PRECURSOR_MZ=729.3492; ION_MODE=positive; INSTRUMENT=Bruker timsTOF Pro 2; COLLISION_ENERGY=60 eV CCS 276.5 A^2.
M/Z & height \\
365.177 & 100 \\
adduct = [2M+H]+
neutral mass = 364.1699
formula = C21H21FN4O
precursor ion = C42H43F2N8O2+
